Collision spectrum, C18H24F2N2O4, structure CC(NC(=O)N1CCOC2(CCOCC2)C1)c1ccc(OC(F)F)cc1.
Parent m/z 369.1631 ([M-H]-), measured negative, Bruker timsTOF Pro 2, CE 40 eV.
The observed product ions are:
m=69.0341 h=100 | m=93.0357 h=22 | m=96.0816 h=38 | m=126.0910 h=50 | m=143.0298 h=94 | m=143.0326 h=19 | m=143.0373 h=13 | m=197.0291 h=46 | m=197.0345 h=12 | m=212.0517 h=21
